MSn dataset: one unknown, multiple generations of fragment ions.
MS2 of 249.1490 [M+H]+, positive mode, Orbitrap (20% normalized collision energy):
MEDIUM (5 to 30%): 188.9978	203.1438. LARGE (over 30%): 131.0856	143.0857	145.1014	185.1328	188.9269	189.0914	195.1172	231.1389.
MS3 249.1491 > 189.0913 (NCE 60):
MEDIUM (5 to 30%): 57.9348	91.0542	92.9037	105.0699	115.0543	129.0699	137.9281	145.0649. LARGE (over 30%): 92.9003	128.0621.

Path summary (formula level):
C15H21O3+ -(C3H8O)-> C12H13O2+
FORMULA: C15H20O3
CLASS: Terpene lactones
SMILES: C=C1C(=O)OC23C1CCC(C)C2CCC1(C)OC13
NAME: Arteannuin B
MAIN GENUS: Artemisia
